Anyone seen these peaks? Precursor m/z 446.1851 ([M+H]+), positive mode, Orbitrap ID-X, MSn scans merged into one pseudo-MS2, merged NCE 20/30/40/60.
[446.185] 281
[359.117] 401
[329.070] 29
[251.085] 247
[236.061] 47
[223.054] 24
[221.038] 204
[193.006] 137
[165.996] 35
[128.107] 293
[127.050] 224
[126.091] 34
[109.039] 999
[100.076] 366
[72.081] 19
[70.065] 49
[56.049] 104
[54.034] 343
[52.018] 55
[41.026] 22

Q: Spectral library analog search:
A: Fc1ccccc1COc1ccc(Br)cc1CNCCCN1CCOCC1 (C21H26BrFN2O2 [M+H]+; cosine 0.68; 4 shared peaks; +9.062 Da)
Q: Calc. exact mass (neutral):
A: 445.1784
Q: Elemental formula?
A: C21H27N5O4S
Q: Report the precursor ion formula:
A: C21H28N5O4S+
Q: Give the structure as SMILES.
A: COc1ccc(OC)c2sc(N(CCCN3CCOCC3)C(=O)c3ccn(C)n3)nc12
